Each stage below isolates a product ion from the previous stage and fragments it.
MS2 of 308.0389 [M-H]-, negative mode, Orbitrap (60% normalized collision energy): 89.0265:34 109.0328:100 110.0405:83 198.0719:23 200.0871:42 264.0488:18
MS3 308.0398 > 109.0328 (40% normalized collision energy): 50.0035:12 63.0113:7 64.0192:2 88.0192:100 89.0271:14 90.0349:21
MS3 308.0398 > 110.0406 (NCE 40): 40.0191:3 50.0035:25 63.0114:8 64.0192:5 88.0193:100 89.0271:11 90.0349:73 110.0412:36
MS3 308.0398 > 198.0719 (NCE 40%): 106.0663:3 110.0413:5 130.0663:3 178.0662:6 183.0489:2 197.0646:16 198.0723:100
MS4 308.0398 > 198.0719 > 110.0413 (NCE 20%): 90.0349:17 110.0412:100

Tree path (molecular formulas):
C14H11FNO4S- -(C8H6O4S)-> C6H5FN-
formula	C14H12FNO4S
smiles	c1(C)cccc(S(=O)(=O)Nc2ccc(C(=O)O)c(F)c2)c1
